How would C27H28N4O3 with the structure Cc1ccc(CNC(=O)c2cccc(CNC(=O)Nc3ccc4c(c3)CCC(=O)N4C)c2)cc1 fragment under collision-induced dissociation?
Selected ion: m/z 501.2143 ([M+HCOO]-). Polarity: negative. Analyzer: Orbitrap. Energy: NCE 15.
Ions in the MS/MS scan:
less abundant (5-30%): 44.998, 501.214 | abundant (above 30% of base peak): 279.113 [C17H15N2O2-], 455.209 [C27H27N4O3-]
